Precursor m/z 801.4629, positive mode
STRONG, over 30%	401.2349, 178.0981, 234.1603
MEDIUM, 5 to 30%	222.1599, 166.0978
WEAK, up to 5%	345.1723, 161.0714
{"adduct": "[2M+H]+", "formula": "C22H29FN4O2", "smiles": "CC(C(=O)NCC1CC(=O)N(C(C)(C)C)C1c1cnn(C)c1)c1ccccc1F", "instrument": "Bruker timsTOF Pro 2", "collision_energy": "20/40/60 eV combined", "ccs": "290.5"}
